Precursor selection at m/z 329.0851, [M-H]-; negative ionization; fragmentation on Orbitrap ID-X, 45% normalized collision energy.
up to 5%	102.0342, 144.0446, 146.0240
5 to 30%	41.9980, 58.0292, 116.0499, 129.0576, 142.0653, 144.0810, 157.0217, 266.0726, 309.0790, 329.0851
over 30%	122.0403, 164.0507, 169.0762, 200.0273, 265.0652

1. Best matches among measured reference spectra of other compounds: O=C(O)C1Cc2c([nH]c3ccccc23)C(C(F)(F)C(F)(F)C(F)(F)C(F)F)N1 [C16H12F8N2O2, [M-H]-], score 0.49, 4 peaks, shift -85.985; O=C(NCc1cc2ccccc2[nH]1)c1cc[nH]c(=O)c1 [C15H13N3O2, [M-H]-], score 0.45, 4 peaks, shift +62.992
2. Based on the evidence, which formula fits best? C18H16ClFN2O
3. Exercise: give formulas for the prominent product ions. 309.0790 C18H14ClN2O-, 169.0762 C11H9N2-, 144.0810 C10H10N-, 142.0653 C10H8N-, 129.0576 C9H7N-, 122.0403 C7H5FN-, 58.0292 C2H4NO-, 41.9980 CNO-
4. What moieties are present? amide, benzene ring, indole, aryl fluoride, aryl chloride
5. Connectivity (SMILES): O=C(CCc1ccc2[nH]ccc2c1)NCc1ccc(F)c(Cl)c1
6. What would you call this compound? N-[(3-CHLORO-4-FLUOROPHENYL)METHYL]-3-(1H-INDOL-5-YL)PROPANAMIDE
